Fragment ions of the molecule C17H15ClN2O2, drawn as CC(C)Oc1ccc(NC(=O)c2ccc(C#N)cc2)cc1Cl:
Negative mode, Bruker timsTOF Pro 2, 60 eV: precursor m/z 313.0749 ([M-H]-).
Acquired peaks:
167.9859 ... 100 [C7H3ClNO2-] / 132.0093 ... 25 [C7H2NO2-] / 89.0038 ... 6 [C6HO-] / 139.9906 ... 2 [C6H3ClNO-]
Ion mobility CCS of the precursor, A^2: 177.4
